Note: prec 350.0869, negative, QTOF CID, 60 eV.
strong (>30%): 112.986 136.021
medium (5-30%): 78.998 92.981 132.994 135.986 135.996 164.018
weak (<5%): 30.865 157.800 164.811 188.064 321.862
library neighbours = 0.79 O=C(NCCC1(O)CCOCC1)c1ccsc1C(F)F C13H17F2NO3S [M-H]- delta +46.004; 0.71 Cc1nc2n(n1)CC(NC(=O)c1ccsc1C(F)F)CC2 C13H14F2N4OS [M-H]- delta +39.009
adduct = [M+HCOO]-
neutral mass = 305.0897
candidate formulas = C8H20FN3O4S2 (+2.5 ppm), C13H17F2NO3S (-3.4 ppm), C8H21ClN3O5P (-6.7 ppm); 48 CHNOPSFCl formulas within 10 ppm
formula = C13H17F2NO3S
fragments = 164.018 C8H6NOS-; 112.986 C5H2FS-; 92.981 C5HS-
smiles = C1CCC(O)(CCNC(=O)c2ccsc2C(F)F)CO1
